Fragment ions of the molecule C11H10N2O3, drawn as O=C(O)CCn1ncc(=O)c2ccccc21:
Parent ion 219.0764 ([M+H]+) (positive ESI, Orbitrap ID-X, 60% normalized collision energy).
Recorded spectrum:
| m/z | rel. int. |
|---|---|
| 65.0382 | 206 |
| 91.0538 | 75 |
| 92.0491 | 999 |
| 147.0548 | 974 |
